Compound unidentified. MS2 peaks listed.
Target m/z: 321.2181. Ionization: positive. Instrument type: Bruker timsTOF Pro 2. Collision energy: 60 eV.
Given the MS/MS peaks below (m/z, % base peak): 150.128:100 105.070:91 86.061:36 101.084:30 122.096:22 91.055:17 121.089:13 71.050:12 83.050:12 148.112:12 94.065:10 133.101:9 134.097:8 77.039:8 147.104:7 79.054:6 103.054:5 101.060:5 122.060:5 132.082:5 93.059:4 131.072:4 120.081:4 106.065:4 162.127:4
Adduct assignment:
[M+H]+
Molecular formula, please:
C18H28N2O3
Structure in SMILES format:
CCc1cccc(CC)c1NC(=O)CN(C)C1(CO)CCOC1
